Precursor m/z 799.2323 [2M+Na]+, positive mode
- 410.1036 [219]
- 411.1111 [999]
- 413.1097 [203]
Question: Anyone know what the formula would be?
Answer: C17H25ClN2O4S
Question: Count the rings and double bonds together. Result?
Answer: 6
Question: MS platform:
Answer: Bruker timsTOF Pro 2
Question: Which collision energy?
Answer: 40 eV
Question: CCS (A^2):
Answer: 276.8
